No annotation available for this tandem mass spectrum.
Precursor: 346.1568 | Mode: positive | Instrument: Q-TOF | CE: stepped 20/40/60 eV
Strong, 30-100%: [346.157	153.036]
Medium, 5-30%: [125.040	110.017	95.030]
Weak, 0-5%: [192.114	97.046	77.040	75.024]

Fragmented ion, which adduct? [M+H]+. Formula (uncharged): C18H20FN3O3. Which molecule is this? 2-[(3aR,6aR)-2-(2-fluoro-3-methoxybenzoyl)-octahydrocyclopenta[c]pyrrol-3a-yl]-5-methyl-1,3,4-oxadiazole. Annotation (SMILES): COc1cccc(C(=O)N2CC3CCCC3(c3nnc(C)o3)C2)c1F.
